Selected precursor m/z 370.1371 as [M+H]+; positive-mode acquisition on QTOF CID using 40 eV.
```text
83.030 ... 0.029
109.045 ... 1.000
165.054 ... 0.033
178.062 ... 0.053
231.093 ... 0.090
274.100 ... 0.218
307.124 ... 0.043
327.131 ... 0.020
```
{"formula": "C20H17F2N3O2", "groups": "lactam; urea; benzene ring; aryl fluoride", "name": "4-(4-fluorophenyl)-6-[(4-fluorophenyl)methyl]-1-methyl-1H,2H,3H,4H,5H,6H,7H-pyrrolo[3,4-d]pyrimidine-2,5-dione", "smiles": "CN1C(=O)NC(c2ccc(F)cc2)C2=C1CN(Cc1ccc(F)cc1)C2=O"}
